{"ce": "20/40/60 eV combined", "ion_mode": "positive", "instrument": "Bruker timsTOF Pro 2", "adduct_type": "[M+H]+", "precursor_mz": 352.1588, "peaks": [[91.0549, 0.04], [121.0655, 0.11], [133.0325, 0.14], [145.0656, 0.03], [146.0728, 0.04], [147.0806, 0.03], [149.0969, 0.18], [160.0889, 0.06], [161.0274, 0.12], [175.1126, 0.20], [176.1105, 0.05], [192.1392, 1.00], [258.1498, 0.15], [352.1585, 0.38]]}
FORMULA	C18H25NO4S
GROUPS	amide; methoxy; benzene ring
SMILES	CC1Cc2cc(OC)ccc2C(C)N1C(=O)CC1CCS(=O)(=O)C1
NAME	3-[2-(6-methoxy-1,3-dimethyl-1,2,3,4-tetrahydroisoquinolin-2-yl)-2-oxoethyl]-1lambda6-thiolane-1,1-dione
